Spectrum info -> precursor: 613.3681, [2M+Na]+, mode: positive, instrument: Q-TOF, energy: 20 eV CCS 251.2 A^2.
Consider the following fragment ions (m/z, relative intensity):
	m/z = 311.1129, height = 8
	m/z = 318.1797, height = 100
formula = C15H25N3O3
fragments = 318.1797 C15H25N3NaO3+
